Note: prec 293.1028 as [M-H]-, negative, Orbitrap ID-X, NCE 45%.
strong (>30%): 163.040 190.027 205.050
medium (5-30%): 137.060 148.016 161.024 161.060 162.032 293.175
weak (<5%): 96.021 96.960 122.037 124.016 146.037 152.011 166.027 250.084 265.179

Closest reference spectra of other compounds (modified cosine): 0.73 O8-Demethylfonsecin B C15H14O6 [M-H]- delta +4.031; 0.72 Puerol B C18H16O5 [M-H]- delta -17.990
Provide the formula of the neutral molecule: C15H18O6
Peak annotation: 205.050 C11H9O4-, 190.027 C10H6O4-, 163.040 C9H7O3-, 162.032 C9H6O3-, 161.024 C9H5O3-
Unsaturation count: 7
Ontology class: Phenylpropanoids and polyketides / Isocoumarins and derivatives
Deduced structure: COc1cc(O)c2c(=O)oc(CC(O)CC(C)O)cc2c1
Structure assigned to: 3-(2,4-dihydroxypentyl)-8-hydroxy-6-methoxyisochromen-1-one
